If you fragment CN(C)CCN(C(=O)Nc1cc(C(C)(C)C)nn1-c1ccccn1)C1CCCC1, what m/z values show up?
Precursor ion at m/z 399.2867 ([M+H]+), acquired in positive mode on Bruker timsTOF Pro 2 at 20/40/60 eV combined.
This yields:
[78.0352,2]
[144.0565,3]
[157.1708,12]
[187.0623,10]
[228.1014,2]
[243.1252,100]
[399.2889,3]
